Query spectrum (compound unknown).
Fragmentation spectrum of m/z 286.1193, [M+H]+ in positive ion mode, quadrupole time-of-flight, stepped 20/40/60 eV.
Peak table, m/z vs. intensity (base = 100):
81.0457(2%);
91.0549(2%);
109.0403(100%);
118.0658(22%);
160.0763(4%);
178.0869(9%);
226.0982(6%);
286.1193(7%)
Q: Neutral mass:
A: 285.1113
Q: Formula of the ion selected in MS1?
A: C15H16N3O3+
Q: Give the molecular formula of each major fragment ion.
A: 226.0982 C13H12N3O+, 178.0869 C10H12NO2+, 160.0763 C10H10NO+, 118.0658 C8H8N+, 109.0403 C5H5N2O+
Q: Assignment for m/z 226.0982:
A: C13H12N3O+
Q: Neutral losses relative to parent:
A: C2H4O2 (acetic acid) to 226.0982
Q: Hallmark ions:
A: 91.0549 = benzyl/tropylium
Q: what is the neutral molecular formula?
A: C15H15N3O3
Q: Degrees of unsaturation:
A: 10
Q: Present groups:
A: carboxylic acid; amide; benzene ring; pyrazole
Q: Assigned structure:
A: Cc1c[nH]nc1C(=O)N1CC(CC(=O)O)c2ccccc21
Q: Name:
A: 2-[1-(4-methyl-1H-pyrazole-3-carbonyl)-2,3-dihydro-1H-indol-3-yl]acetic acid
